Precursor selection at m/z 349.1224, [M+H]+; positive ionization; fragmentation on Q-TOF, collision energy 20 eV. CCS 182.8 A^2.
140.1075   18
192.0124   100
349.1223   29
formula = C17H20N2O4S
smiles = O=C(O)CCC1CCCCN1C(=O)c1ccc2c(c1)NC(=O)CS2
name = 3-[1-(3-oxo-3,4-dihydro-2H-1,4-benzothiazine-6-carbonyl)piperidin-2-yl]propanoic acid
